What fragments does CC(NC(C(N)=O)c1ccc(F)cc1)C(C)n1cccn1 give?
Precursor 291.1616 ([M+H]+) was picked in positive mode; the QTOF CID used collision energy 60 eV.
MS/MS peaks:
strong (>30%): 97.0451 124.0562
medium (5-30%): 77.0389 95.0293 109.0453 148.0555
weak (<5%): 69.0448 72.0813 83.0290 108.0371 122.0410 136.0547 146.0526
Collision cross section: 163.8
